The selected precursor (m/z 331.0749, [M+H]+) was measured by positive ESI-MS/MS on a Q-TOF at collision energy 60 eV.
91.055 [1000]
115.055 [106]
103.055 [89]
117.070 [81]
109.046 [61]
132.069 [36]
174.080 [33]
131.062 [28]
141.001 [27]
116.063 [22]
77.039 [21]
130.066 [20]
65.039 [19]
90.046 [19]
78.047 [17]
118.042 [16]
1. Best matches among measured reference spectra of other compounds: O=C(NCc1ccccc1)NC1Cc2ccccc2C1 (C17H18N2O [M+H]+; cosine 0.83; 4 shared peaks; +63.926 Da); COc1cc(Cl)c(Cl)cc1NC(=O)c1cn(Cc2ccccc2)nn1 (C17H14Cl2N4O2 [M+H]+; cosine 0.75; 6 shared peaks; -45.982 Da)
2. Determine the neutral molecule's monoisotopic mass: 330.0674
3. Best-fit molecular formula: C16H14N2O4S
4. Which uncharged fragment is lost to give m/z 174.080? C6H5O3S
5. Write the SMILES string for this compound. O=S(=O)(Cc1nnc(Cc2ccccc2)o1)c1ccc(O)cc1
